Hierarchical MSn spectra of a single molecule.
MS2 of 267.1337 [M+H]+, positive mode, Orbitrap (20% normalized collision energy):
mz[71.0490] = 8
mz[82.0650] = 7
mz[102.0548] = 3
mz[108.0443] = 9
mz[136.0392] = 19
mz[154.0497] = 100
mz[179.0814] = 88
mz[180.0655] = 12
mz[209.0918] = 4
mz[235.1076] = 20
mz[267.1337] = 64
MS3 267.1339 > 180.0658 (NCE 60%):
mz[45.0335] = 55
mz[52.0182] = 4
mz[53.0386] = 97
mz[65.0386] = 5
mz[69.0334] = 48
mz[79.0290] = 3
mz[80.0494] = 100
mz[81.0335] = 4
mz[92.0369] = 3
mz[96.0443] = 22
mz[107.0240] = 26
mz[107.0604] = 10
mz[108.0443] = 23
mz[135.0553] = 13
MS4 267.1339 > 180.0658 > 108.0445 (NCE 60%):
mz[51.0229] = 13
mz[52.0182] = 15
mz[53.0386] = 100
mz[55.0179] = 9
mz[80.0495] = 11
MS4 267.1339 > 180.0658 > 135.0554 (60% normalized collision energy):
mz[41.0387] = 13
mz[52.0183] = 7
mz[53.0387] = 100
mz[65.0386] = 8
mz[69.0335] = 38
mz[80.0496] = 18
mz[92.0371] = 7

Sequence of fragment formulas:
C13H19N2O4+ -(C4H9NO)-> C9H10NO3+ -(C3H4O2)-> C6H6NO+
1. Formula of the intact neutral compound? C13H18N2O4
2. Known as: 4-(5-cyclopropyl-1,3-oxazole-4-carbonyl)-2-(methoxymethyl)morpholine
3. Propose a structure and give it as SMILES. COCC1CN(C(=O)c2ncoc2C2CC2)CCO1
